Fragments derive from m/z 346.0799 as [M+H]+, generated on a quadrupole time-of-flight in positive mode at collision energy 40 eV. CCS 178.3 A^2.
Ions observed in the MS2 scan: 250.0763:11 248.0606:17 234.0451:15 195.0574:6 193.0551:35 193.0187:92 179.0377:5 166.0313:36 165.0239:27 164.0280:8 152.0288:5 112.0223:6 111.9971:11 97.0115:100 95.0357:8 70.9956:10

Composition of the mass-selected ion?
C15H16N5OS2+
Fragment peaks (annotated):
250.0763 C10H12N5OS+; 248.0606 C10H10N5OS+; 234.0451 C9H8N5OS+; 193.0187 C7H5N4OS+; 166.0313 C8H8NOS+; 165.0239 C6H5N4S+; 112.0223 C5H6NS+; 97.0115 C5H5S+
Write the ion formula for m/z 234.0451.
C9H8N5OS+
Which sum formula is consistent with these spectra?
C15H15N5OS2
Detected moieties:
amide; thiophene; thiazole
Structure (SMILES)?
C=CCN(Cc1cccs1)C(=O)c1sc(-c2nnc[nH]2)nc1C
